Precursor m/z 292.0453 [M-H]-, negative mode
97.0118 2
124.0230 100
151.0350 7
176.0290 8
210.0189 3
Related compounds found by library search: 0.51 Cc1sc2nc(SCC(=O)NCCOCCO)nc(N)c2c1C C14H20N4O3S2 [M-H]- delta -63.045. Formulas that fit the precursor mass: C8H12ClN5O5 (-0.4 ppm), C10H11N7S2 (+2.9 ppm), C13H15Cl2F2N (-8.1 ppm), C7H17FNO6PS (+9.4 ppm); 50 CHNOPSFCl formulas within 10 ppm. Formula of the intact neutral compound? C10H11N7S2. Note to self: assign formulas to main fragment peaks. 176.0290 C8H6N3S-. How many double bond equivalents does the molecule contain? 9. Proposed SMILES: Cc1sc2nc(SCc3nnn[nH]3)nc(N)c2c1C. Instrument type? Bruker timsTOF Pro 2. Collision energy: 60 eV. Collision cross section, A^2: 176.0.
